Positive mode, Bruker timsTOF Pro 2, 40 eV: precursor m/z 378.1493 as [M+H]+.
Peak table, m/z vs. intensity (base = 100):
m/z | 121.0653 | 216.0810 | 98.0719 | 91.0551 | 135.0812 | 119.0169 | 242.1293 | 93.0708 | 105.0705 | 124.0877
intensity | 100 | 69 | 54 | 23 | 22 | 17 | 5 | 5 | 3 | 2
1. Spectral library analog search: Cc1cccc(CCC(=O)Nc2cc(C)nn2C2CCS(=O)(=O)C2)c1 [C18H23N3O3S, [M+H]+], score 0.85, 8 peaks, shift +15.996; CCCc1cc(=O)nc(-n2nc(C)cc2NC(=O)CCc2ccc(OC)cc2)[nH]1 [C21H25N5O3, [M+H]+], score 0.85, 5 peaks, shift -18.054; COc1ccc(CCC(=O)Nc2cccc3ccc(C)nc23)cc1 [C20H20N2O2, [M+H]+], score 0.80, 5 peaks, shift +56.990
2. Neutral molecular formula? C18H23N3O4S
3. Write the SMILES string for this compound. COc1ccccc1CCC(=O)Nc1cc(C)nn1C1CCS(=O)(=O)C1
